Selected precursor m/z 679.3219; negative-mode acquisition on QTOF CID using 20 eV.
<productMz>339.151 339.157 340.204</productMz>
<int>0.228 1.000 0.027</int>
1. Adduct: [2M-H]-
2. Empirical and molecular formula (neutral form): C17H20N6O2
